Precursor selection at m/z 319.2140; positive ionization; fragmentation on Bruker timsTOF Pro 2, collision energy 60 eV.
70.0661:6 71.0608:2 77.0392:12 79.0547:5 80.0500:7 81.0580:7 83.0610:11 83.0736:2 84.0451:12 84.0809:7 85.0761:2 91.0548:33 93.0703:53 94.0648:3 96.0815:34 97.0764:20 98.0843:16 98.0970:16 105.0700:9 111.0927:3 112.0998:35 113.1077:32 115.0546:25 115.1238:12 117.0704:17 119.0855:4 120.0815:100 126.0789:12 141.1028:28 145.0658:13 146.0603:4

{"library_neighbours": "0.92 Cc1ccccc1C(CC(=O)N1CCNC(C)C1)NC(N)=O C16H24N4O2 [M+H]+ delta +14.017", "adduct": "[M+H]+", "neutral_mass": "318.2056", "formula": "C17H26N4O2", "smiles": "Cc1cccc(C(CC(=O)N2CC(C)NC(C)C2)NC(N)=O)c1"}
